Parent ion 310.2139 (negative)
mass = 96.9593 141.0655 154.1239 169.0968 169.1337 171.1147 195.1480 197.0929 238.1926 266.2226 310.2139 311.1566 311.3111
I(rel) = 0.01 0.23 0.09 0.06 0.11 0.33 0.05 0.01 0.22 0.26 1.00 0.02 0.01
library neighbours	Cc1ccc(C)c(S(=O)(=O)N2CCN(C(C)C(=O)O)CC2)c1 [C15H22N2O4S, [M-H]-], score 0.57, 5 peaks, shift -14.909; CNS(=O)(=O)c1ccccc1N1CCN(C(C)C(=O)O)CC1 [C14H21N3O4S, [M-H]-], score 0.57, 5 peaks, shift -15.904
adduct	[M-H]-
candidate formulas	C16H29N3O3 (+0.9 ppm), C9H29N9OS (-1.3 ppm), C14H28F3N3O (+8.8 ppm); 12 CHNOPSFCl formulas within 10 ppm
formula	C16H29N3O3
fragments	266.2226 C15H28N3O-, 238.1926 C13H24N3O-, 195.1480 C11H19N2O-, 171.1147 C8H15N2O2-, 169.1337 C9H17N2O-, 169.0968 C8H13N2O2-, 154.1239 C9H16NO-, 141.0655 C6H9N2O2-
neutral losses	CO2 (carbon dioxide) to 266.2226
groups	carboxylic acid, amide, tertiary amine, piperazine
smiles	CC1CCCC(NC(=O)CN2CCN(C(C)C(=O)O)CC2)C1
instrument	Bruker timsTOF Pro 2
collision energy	40 eV
ccs	190.4
